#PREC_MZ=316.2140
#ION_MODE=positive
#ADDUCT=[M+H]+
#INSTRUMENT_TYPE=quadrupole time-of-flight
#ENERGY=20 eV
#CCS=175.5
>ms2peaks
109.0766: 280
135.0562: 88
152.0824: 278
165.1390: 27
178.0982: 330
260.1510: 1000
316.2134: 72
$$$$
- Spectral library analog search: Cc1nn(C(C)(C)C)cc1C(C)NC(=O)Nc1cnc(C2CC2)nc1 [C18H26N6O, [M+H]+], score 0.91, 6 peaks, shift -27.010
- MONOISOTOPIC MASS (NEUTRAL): 315.2059
- Molecular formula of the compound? C17H25N5O
- Annotation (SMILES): Cc1nn(C(C)(C)C)cc1C(C)NC(=O)NCc1ccncc1
- Which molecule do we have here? 3-[1-(1-tert-butyl-3-methyl-1H-pyrazol-4-yl)ethyl]-1-[(pyridin-4-yl)methyl]urea
